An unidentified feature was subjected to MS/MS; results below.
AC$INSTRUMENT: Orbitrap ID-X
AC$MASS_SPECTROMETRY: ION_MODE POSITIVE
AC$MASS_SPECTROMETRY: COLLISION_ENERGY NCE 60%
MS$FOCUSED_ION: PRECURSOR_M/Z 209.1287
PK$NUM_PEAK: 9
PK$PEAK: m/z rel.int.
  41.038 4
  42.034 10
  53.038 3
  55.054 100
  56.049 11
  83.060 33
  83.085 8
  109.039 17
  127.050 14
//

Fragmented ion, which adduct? [M+H]+. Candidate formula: C11H16N2O2. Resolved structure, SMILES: Cc1c(C(=O)O)cnn1C1CCCCC1.
